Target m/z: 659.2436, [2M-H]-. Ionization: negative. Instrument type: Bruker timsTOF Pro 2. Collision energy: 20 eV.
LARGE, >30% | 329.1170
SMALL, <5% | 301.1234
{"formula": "C14H22N2O5S", "precursor_ion": "C28H43N4O10S2-"}
